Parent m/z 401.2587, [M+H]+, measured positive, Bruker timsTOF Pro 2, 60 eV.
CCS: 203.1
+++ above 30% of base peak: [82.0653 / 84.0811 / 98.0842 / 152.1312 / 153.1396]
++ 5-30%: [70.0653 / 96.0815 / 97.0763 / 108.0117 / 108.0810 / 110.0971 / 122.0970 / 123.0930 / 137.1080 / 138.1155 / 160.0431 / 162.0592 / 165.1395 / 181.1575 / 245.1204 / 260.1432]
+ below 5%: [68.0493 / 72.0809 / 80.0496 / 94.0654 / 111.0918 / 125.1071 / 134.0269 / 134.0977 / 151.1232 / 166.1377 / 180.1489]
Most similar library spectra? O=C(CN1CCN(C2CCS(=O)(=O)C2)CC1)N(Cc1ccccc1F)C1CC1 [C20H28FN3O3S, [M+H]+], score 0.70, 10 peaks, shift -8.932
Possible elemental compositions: C19H36N4O3S (+1.5 ppm), C16H35ClF2N6O (-3.7 ppm), C25H37O2P (-4.2 ppm); 48 CHNOPSFCl formulas within 10 ppm
Predicted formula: C19H36N4O3S
Any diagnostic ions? 84.0811 = tetrahydropyridinium (piperidine type)
What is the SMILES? CC1CCCC(NC(=O)CN2CCN(C3CCN(S(C)(=O)=O)CC3)CC2)C1
